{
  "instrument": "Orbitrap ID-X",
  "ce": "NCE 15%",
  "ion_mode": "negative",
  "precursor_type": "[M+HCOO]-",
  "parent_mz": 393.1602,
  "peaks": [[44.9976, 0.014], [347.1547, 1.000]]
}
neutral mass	348.1620
candidate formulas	C17H24N4O2S (0.0 ppm), C11H23F3N4O5 (-0.2 ppm), C15H26FN2O4P (+1.7 ppm); 28 CHNOPSFCl formulas within 5 ppm
formula	C17H24N4O2S
fragments	347.1547 C17H23N4O2S-
smiles	Cc1ccc(S(=O)(=O)NC2CC(Cn3cccn3)C2)cc1N(C)C
